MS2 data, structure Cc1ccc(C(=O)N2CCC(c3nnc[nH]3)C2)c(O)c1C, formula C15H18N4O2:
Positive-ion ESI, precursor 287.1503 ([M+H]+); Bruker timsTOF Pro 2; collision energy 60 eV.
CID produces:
	149.0609 -- 58
	139.0987 -- 24
	121.0655 -- 37
	110.0721 -- 100
	93.0706 -- 15
	91.0548 -- 62
	82.0408 -- 14
	77.0394 -- 81
Collision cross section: 167.1
